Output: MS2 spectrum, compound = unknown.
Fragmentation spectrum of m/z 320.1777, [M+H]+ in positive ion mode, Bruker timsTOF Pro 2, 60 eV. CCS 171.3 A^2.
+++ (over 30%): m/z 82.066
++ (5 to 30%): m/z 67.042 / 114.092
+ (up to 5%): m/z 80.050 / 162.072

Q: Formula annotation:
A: C17H22FN3O2
Q: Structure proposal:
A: C1C(OC)CC(C(=O)NCCc2c[nH]c3ccc(F)cc23)N1C
Q: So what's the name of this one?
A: (2S,4S)-N-[2-(5-fluoro-1H-indol-3-yl)ethyl]-4-methoxy-1-methylpyrrolidine-2-carboxamide
